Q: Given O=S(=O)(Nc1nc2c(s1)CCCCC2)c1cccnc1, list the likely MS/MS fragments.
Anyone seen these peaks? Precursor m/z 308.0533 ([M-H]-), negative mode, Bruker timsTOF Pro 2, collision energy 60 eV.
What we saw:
Mass|Intensity (%)|annotation
78.0342|100|C5H4N-
94.0295|3|
141.9975|10|C5H4NO2S-
CCS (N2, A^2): 181.4
